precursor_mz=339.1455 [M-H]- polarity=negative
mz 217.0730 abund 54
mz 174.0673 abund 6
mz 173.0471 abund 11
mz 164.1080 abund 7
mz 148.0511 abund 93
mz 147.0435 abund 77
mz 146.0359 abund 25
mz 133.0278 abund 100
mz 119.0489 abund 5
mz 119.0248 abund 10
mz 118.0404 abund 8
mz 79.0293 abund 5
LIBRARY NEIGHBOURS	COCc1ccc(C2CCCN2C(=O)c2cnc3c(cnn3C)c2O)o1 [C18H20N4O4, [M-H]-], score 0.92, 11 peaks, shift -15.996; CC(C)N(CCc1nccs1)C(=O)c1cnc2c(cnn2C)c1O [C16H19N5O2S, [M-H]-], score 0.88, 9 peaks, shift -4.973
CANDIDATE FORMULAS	C15H24ClF3N2O (-0.4 ppm), C10H21F5N4O3 (-1.8 ppm), C18H20N4O3 (-2.2 ppm), C19H18F2N4 (+8.3 ppm); 51 CHNOPSFCl formulas within 10 ppm
FORMULA	C18H20N4O3
FRAGMENTS	217.0730 C10H9N4O2-; 173.0471 C8H5N4O-; 164.1080 C10H14NO-; 148.0511 C7H6N3O-; 146.0359 C7H4N3O-; 119.0489 C8H7O-; 119.0248 C6H3N2O-; 118.0404 C6H4N3-
RDBE	11
SMILES	CC(CCc1ccc(O)cc1)NC(=O)c1cnc2c(cnn2C)c1O
INSTRUMENT	Bruker timsTOF Pro 2
COLLISION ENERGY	60 eV
CCS	186.3
